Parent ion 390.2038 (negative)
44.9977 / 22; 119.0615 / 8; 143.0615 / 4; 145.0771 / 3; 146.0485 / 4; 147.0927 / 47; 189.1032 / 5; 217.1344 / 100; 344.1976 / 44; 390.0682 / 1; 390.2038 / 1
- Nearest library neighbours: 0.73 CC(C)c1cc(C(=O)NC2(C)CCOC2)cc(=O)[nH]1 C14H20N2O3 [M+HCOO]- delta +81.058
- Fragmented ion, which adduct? [M+HCOO]-
- Which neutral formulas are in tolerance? C11H29ClFN7O2 (+0.2 ppm), C19H27N3O3 (+1.0 ppm), C14H30F3N3OS (-1.7 ppm), C16H31ClF3NO (+2.8 ppm), C18H32ClNO3 (-4.3 ppm); 16 CHNOPSFCl formulas within 5 ppm
- What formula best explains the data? C19H27N3O3
- Calculated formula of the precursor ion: C20H28N3O5-
- Exercise: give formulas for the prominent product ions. 344.1976 C19H26N3O3-, 217.1344 C13H17N2O-, 189.1032 C11H13N2O-, 147.0927 C9H11N2-, 146.0485 C8H6N2O-, 145.0771 C9H9N2-, 143.0615 C9H7N2-, 119.0615 C7H7N2-
- What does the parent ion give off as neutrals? CH2O2 (formic acid from the adduct) to 344.1976
- Structure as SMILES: CC(C)C(=O)N1CCCc2ccc(NC(=O)NCC3CCCO3)cc21
- Which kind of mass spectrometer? Orbitrap ID-X, MSn scans merged into one pseudo-MS2
- Collision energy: merged NCE 15/20/40/60
